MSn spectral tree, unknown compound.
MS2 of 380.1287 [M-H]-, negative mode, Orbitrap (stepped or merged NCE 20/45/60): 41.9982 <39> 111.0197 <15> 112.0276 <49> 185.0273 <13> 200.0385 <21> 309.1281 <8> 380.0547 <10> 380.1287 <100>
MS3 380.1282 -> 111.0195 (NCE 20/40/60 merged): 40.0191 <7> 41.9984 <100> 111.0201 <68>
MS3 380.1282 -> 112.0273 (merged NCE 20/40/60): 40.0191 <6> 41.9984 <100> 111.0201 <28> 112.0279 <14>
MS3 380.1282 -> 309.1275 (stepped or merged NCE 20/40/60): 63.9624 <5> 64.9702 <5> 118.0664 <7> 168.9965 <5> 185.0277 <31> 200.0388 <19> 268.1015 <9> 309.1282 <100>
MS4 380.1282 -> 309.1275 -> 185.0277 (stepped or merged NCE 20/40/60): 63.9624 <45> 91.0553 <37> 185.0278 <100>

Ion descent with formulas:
C17H22N3O5S- -(C13H19NO3S)-> C4H3N2O2-
C17H22N3O5S- -(C13H18NO3S)-> C4H4N2O2-
C17H22N3O5S- -(C2HNO2)-> C15H21N2O3S- -(C7H12N2)-> C8H9O3S-
Based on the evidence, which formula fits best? C17H23N3O5S. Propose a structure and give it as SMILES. COCc1ccccc1S(=O)(=O)N1CCC(C2(C)NC(=O)NC2=O)CC1.
